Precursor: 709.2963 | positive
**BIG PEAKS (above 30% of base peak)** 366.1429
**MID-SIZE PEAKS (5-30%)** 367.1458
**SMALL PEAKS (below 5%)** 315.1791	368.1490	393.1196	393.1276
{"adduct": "[2M+Na]+", "neutral_mass": "343.1532", "formula": "C18H21N3O4", "precursor_ion": "C36H42N6NaO8+", "fragments": "366.1429 C18H21N3NaO4+", "instrument": "Bruker timsTOF Pro 2", "collision_energy": "40 eV", "ccs": "263.7"}
